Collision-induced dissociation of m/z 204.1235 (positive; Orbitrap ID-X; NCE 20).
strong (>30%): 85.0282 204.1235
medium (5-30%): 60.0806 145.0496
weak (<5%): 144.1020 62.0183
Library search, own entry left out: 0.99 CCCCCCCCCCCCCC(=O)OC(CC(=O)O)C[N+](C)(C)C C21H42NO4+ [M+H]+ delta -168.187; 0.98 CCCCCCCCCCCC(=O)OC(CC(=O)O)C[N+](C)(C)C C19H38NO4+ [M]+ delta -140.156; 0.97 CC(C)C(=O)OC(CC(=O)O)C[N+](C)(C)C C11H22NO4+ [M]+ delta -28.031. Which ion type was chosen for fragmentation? [M]+. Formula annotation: C9H18NO4+. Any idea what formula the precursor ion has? C9H18NO4+. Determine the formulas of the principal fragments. 145.0496 C6H9O4+, 144.1020 C7H14NO2+, 85.0282 C4H5O2+, 60.0806 C3H10N+. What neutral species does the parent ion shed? C3H9N (trimethylamine) to 145.0496; C2H4O2 (acetic acid) to 144.1020. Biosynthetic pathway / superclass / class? Fatty acids; Fatty esters. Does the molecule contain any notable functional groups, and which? carboxylic acid; ester; quaternary ammonium. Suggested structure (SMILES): O=C(C)OC(CC(=O)O)C[N+](C)(C)C. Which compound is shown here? Acetyl-L-carnitine.
